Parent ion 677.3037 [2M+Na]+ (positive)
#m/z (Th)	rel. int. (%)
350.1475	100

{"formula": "C18H21N3O3", "precursor_ion": "C36H42N6NaO6+", "instrument": "Bruker timsTOF Pro 2", "collision_energy": "20 eV", "ccs": "287.6"}
